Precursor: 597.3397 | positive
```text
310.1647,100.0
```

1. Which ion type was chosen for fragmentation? [2M+Na]+
2. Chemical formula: C15H21N5O
3. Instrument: Bruker timsTOF Pro 2
4. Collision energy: 40 eV
5. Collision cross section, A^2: 246.3
